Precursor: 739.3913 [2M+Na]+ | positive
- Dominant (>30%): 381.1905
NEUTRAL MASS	358.2005
FORMULA	C19H26N4O3
FRAGMENTS	381.1905 C19H26N4NaO3+
INSTRUMENT	Bruker timsTOF Pro 2
COLLISION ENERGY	20/40/60 eV combined
CCS	273.8
